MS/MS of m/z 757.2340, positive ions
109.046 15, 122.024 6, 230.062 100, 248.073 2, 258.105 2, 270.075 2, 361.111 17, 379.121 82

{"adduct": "[2M+H]+", "formula": "C20H15FN4O3", "fragments": "122.024 C6H4NO2+", "smiles": "O=C(Nc1ccc2[nH]c(=O)[nH]c2c1)c1cccnc1OCc1ccccc1F", "instrument": "Bruker timsTOF Pro 2", "collision_energy": "20/40/60 eV combined", "ccs": "236.0"}
